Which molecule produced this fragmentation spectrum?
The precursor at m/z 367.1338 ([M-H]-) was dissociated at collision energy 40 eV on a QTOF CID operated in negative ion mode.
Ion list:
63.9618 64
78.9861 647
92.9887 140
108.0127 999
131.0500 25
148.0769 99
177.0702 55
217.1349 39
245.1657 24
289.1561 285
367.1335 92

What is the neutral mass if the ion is [M-H]-? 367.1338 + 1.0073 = 368.1411 Da.
Elemental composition C17H24N2O5S (+1.3 ppm, RDBE 7), picked from 99 formulas within 10 ppm.
Interpreting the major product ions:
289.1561 C16H21N2O3-, loss of CH2O2S
217.1349 C13H17N2O-, loss of C4H6O4S
177.0702 C6H13N2O2S-, loss of C11H10O3
148.0769 C9H10NO-, loss of C8H13NO4S
108.0127 C2H6NO2S-, loss of C15H17NO3
92.9887 CH3NO2S-, loss of C16H20NO3
78.9861 CH3O2S-, loss of C16H20N2O3
63.9618 O2S-, loss of C17H23N2O3
The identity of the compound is CN(C1CCN(C(=O)CCc2ccc(C(=O)O)cc2)CC1)S(C)(=O)=O, formula C17H24N2O5S.
